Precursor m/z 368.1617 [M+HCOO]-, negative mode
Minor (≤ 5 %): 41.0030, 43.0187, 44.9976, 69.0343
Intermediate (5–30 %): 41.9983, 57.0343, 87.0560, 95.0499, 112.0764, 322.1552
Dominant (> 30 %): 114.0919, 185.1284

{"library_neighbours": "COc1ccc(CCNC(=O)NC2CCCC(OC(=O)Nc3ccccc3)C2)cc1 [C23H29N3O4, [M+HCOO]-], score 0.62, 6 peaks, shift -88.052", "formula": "C16H22FN3O3", "smiles": "CCNC(=O)NC1CCCC(OC(=O)Nc2ccc(F)cc2)C1", "instrument": "Orbitrap ID-X, MSn scans merged into one pseudo-MS2", "collision_energy": "NCE 15/20/40/60 merged"}
